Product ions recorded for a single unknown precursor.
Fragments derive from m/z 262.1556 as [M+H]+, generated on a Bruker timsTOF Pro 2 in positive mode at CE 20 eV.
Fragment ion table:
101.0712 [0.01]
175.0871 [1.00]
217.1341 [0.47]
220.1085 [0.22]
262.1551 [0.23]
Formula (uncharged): C14H19N3O2. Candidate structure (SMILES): CC(C)N(CCOc1ccc(C#N)cc1)CC(N)=O. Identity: 2-{[2-(4-cyanophenoxy)ethyl](propan-2-yl)amino}acetamide.
